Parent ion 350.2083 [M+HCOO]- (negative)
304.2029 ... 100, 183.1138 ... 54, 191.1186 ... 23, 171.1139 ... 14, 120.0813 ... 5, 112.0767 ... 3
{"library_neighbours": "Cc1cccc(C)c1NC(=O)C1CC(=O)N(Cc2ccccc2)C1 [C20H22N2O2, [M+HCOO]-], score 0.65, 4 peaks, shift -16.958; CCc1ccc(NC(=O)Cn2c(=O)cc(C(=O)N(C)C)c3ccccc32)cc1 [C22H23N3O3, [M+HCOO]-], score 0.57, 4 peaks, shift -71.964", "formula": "C17H27N3O2", "smiles": "Cc1cc(C)cc(NCCC(=O)NCCC(=O)NC(C)C)c1", "instrument": "Bruker timsTOF Pro 2", "collision_energy": "20 eV", "ccs": "190.9"}
